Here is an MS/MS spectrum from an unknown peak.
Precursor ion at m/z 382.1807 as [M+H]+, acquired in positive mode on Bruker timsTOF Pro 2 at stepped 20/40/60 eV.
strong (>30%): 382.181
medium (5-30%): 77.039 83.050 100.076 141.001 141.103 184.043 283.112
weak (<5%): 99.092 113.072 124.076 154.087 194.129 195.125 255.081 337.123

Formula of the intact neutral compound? C18H27N3O4S. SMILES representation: N1(C(=O)CN(C)S(=O)(=O)c2ccccc2)CCN(CC)C2(CCOC2)C1.
